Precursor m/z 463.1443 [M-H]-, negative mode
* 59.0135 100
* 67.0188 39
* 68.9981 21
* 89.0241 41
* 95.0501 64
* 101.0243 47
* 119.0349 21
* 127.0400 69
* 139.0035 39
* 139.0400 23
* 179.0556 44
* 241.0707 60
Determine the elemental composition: C19H28O13. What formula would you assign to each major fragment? 241.0707 C11H13O6-, 127.0400 C6H7O3-, 101.0243 C4H5O3-, 95.0501 C6H7O-, 59.0135 C2H3O2-. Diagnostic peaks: 59.0135 = acetate or sugar cross-ring ion. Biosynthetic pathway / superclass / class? Terpenoids / Monoterpenoids. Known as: Diderroside. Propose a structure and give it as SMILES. COC(=O)C1=COC(OC2OC(CO)C(O)C(O)C2O)C(C(C)OC(C)=O)C1CC(=O)O. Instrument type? Orbitrap ID-X, MSn scans merged into one pseudo-MS2. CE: NCE 15/20/40/60 merged.
